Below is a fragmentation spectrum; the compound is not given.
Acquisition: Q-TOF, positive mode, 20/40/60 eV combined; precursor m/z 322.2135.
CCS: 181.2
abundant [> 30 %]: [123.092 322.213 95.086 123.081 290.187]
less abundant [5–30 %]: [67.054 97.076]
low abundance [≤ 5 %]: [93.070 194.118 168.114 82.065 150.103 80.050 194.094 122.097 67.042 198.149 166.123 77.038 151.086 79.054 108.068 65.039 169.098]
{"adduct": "[M+H]+", "formula": "C17H27N3O3", "smiles": "COC(=O)C1CCCCCC1NC(=O)C(C)n1nc(C)cc1C"}
